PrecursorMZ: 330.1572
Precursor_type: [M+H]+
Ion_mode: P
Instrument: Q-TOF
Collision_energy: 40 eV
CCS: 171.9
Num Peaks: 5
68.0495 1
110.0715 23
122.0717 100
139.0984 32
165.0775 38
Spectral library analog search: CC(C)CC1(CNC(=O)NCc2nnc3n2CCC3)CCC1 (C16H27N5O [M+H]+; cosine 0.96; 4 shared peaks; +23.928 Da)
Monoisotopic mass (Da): 329.1488
Neutral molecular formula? C16H19N5O3
Suggested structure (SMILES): O=C(NCc1nnc2n1CCC2)NCC1COc2ccccc2O1
What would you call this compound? 1-[(2,3-dihydro-1,4-benzodioxin-2-yl)methyl]-3-({5H,6H,7H-pyrrolo[2,1-c][1,2,4]triazol-3-yl}methyl)urea
